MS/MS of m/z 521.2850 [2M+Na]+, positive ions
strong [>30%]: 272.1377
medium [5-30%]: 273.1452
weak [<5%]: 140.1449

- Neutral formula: C13H19N3O2
- Major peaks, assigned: 272.1377 C13H19N3NaO2+
- Compound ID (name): 1-{1H,4H,5H,6H-cyclopenta[c]pyrazole-3-carbonyl}azepan-4-ol
- Candidate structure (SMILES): O=C(c1n[nH]c2c1CCC2)N1CCCC(O)CC1
- MS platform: Bruker timsTOF Pro 2
- Collision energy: 60 eV
- Collision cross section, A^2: 224.9
